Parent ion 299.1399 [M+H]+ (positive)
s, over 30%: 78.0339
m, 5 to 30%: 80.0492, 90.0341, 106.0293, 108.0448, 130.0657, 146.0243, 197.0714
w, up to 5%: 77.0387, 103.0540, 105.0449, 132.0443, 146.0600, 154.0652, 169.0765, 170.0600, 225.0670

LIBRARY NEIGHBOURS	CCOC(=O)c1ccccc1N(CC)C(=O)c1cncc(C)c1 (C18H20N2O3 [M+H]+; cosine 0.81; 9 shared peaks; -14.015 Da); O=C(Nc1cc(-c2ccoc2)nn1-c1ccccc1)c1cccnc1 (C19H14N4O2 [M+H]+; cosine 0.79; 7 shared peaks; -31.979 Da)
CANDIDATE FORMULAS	C17H18N2O3 (+3.0 ppm), C9H22N4O5S (+5.1 ppm), C17H18F4 (-6.2 ppm); 32 CHNOPSFCl formulas within 10 ppm
FORMULA	C17H18N2O3
DIAGNOSTIC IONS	77.0387 = phenyl
GROUPS	ester; amide; benzene ring; pyridine
SMILES	CCOC(=O)c1ccccc1N(CC)C(=O)c1cccnc1
INSTRUMENT	Bruker timsTOF Pro 2
COLLISION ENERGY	60 eV
CCS	169.7
